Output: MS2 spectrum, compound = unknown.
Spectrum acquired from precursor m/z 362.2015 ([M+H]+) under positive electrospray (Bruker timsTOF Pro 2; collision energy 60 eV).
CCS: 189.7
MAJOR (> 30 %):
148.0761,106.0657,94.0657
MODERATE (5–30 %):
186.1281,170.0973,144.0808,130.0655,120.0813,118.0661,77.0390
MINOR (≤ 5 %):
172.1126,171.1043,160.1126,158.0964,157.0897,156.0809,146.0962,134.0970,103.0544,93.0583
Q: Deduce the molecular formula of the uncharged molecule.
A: C18H27N5OS
Q: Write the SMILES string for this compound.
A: CCn1nnnc1SCCC(=O)Nc1c(C(C)C)cccc1C(C)C
